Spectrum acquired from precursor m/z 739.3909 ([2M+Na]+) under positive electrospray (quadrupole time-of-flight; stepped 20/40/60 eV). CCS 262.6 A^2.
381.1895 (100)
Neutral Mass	358.2005
Formula	C19H26N4O3
